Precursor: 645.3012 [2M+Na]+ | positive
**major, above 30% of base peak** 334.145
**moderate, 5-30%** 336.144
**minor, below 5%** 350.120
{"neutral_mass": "311.1555", "formula": "C16H25NO3S", "fragments": "334.145 C16H25NNaO3S+", "instrument": "Bruker timsTOF Pro 2", "collision_energy": "20 eV", "ccs": "268.5"}
